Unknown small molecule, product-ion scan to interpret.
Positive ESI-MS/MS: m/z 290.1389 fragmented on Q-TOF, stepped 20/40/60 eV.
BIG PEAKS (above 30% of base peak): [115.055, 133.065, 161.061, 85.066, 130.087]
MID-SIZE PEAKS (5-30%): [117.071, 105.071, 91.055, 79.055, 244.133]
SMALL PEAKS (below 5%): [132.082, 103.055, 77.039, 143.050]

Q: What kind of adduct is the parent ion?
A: [M+H]+
Q: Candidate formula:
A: C16H19NO4
Q: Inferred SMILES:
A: O=C(NC1(C(=O)O)CCc2ccccc21)C1CCCCO1
